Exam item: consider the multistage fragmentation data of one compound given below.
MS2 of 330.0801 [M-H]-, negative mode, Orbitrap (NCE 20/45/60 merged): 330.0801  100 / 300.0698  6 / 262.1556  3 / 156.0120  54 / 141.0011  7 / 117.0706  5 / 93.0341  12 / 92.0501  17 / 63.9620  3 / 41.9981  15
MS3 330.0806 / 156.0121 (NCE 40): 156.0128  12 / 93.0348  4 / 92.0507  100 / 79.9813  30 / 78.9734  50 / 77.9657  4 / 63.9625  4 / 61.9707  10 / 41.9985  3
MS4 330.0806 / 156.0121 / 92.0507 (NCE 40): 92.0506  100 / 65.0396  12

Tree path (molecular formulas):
C17H16NO4S-, minus C11H10O2 gives C6H6NO2S-
Formula	C17H17NO4S
Smiles	O=S(=O)(NC(=O)CC1OCCc2ccccc21)c1ccccc1
